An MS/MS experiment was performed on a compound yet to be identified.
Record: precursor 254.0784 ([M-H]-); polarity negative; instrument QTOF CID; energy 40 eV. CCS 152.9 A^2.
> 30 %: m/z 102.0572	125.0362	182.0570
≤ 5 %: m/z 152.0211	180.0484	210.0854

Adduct [M-H]- -> M = 254.0784 + 1.0073 = 255.0857 Da
Candidates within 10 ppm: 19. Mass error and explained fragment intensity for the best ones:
C10H13N3O5 +0.6 ppm, 99%
C8H15F2N3O2S +1.5 ppm, 99%
C8H18NO6P -5.9 ppm, 99%
C9H16F2NO3P +8.2 ppm, 100%
C8H10FN7O2 -9.1 ppm, 99%
Tie-break: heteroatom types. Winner C10H13N3O5 (+0.6 ppm, RDBE 6); runner-up C9H16F2NO3P needs more element kinds.
Subformula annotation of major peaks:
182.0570 C7H8N3O3-, loss of C3H4O2
125.0362 C5H5N2O2-, loss of C5H7NO3
102.0572 C4H8NO2-, loss of C6H4N2O3
Conclusion: 2-[N-methyl-1-(3-methyl-2,4-dioxo-1,2,3,4-tetrahydropyrimidin-5-yl)formamido]propanoic acid, C10H13N3O5, CC(C(=O)O)N(C)C(=O)c1c[nH]c(=O)n(C)c1=O.
